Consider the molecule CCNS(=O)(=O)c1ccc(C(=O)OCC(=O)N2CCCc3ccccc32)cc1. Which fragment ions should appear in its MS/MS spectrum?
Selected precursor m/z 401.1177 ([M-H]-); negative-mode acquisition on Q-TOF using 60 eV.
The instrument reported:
104.0513 1000, 119.0745 592, 148.0406 504, 132.0822 82,
130.0666 49, 118.0664 36
